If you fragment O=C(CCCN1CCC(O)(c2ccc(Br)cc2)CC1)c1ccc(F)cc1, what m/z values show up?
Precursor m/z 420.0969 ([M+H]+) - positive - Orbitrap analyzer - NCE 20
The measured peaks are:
# strong (> 30 %)
165.0710 [C10H10FO+], 420.0969 [C21H24BrFNO2+]
# medium (5–30 %)
402.0866 [C21H22BrFNO+]
# weak (≤ 5 %)
123.0241 [C7H4FO+], 194.0978 [C11H13FNO+]
